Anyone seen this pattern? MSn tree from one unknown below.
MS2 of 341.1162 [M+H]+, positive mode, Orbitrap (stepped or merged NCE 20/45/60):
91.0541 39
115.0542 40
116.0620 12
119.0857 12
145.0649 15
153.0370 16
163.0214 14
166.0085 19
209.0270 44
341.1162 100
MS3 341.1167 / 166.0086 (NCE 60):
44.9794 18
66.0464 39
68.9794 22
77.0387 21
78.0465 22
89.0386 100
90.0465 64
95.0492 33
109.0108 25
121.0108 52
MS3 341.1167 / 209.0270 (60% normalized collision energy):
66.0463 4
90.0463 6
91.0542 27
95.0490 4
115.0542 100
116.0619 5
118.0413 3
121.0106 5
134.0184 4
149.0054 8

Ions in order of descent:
C15H21N2O5S+, minus C7H15N2O3 gives C8H6O2S+
C15H21N2O5S+, minus C5H12N2O2 gives C10H9O3S+
Write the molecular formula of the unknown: C15H20N2O5S
Q: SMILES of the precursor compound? CC(C)c1ccc(C(=O)O)cc1S(=O)(=O)N1CCNC(=O)CC1
